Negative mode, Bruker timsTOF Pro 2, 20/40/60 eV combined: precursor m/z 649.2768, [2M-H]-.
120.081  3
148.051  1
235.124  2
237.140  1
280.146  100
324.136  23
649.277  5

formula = C18H19N3O3
fragments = 324.136 C18H18N3O3-, 280.146 C17H18N3O-, 120.081 C8H10N-
groups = carboxylic acid; amide; benzene ring; pyrimidine
smiles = CC(C(=O)O)c1cccc(NC(=O)C2CCc3ncncc3C2)c1
